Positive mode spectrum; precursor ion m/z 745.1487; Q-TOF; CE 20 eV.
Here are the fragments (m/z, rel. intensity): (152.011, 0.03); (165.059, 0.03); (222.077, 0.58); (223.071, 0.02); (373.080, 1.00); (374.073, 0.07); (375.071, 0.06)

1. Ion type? [2M+H]+
2. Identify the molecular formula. C14H14F2N4O4S
3. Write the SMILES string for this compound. COc1ccc(C(=O)NCC(=O)Nc2nnc(C(F)F)s2)cc1OC
